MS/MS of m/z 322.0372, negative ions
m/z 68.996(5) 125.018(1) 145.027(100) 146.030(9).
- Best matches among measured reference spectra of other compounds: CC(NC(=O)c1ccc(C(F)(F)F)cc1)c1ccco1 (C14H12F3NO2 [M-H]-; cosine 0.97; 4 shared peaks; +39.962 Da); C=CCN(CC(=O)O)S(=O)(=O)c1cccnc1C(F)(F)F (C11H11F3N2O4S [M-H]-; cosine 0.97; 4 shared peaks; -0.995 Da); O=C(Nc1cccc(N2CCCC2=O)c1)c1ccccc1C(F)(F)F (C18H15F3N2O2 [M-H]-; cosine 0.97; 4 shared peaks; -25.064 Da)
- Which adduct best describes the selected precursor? [M-H]-
- Mass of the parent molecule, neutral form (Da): 323.0439
- So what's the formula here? C12H12F3NO4S
- Rings/DBs: 6
- Compound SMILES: N1(S(=O)(=O)c2ccccc2C(F)(F)F)CCCC1C(=O)O
- MS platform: Bruker timsTOF Pro 2
- CE: 60 eV
- CCS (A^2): 162.9
